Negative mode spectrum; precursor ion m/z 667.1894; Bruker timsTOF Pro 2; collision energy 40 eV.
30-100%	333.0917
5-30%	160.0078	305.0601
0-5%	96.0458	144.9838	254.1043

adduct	[2M-H]-
formula	C16H18N2O4S
fragments	333.0917 C16H17N2O4S-; 305.0601 C14H13N2O4S-; 160.0078 C5H6NO3S-; 96.0458 C5H6NO-
smiles	c1ccccc1C1(NC(=O)c2ccc(S(=O)(=O)NC)o2)CCC1
